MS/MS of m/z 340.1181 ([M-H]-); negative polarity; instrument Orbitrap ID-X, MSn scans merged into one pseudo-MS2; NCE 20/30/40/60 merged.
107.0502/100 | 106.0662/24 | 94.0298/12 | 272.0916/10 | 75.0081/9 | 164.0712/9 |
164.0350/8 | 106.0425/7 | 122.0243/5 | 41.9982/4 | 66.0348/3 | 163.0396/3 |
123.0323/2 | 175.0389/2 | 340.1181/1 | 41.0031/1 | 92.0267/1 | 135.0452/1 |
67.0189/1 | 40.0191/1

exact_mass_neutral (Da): 341.1263
MolecularFormula: C19H19NO5
Product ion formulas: 272.0916 C15H14NO4-, 164.0712 C9H10NO2-, 107.0502 C7H7O-, 106.0662 C7H8N-, 94.0298 C5H4NO-
Are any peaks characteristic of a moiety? 41.9982 = cyanate
Key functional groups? amide; alcohol; benzene ring; furan
Molecular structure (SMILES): Cc1ccccc1OCC(=O)NCC(O)(c1ccoc1)c1ccco1
